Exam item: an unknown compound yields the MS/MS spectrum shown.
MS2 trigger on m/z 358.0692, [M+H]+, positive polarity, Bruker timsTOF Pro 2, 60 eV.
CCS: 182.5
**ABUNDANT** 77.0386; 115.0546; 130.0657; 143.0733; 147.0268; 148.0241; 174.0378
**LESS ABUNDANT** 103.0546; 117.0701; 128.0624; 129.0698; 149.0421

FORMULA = C17H15N3O2S2
SMILES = c1ccccc1C1(c2nnc(NS(=O)(=O)c3ccccc3)s2)CC1
